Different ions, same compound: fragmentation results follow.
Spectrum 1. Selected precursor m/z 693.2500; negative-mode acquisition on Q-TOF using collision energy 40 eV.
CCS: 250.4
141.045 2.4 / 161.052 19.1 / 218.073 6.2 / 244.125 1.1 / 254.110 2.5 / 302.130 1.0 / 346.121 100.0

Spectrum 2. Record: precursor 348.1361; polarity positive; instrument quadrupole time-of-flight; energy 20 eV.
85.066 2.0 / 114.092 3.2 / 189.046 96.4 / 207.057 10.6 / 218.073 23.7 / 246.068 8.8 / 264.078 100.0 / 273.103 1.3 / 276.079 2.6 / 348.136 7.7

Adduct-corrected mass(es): 347.1286 from 693.2500 as [2M-H]-; 347.1288 from 348.1361 as [M+H]+.
Empirical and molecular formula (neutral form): C17H18FN3O4. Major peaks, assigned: from the [2M-H]- precursor, 346.121 C17H17FN3O4-; 218.073 C11H9FN3O-; 161.052 C9H6FN2-. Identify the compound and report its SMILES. O=C(O)CN(C(=O)c1ccn(-c2ccccc2F)n1)C1CCOCC1.
